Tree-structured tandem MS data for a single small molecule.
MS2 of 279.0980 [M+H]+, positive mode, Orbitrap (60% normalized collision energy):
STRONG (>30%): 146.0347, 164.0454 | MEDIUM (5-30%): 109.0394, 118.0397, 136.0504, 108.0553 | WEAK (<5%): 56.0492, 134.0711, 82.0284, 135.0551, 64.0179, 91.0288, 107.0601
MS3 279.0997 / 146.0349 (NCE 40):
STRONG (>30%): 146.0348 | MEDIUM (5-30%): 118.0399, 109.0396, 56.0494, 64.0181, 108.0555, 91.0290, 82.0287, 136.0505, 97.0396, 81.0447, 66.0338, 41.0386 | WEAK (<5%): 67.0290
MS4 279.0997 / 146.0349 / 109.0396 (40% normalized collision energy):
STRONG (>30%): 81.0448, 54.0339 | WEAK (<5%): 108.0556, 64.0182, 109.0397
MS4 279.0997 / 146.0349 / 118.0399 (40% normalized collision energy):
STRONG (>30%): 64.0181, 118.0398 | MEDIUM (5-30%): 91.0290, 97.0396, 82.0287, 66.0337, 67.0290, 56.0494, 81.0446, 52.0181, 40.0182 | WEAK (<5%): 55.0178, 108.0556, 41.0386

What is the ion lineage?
C14H11N6O+, minus C7H7N3 gives C7H4N3O+, minus CO gives C6H4N3+
Formula	C14H10N6O
Smiles	O=C(Nc1ccc2cn[nH]c2c1)c1cnn2cccnc12
